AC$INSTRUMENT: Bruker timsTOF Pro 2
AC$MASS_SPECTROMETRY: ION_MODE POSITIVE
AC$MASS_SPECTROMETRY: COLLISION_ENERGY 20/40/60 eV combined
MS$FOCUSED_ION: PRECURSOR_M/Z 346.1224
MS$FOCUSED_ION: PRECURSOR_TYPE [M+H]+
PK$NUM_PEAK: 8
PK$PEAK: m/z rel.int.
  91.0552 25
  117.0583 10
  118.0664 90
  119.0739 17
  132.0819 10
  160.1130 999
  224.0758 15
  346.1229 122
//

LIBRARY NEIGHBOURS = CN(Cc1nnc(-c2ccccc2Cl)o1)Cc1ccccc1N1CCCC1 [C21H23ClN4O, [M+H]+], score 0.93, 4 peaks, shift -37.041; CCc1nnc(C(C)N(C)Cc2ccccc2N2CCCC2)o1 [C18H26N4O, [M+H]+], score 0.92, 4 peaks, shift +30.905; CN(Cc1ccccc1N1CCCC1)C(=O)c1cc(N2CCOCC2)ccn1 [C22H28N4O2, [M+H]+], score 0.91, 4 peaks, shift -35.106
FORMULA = C17H19N3O3S
FRAGMENTS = 118.0664 C8H8N+
SMILES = O=C(NCc1ccc(S(=O)(=O)N2CCCC2)cc1)c1ccccn1
NAME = N-{[4-(pyrrolidine-1-sulfonyl)phenyl]methyl}pyridine-2-carboxamide
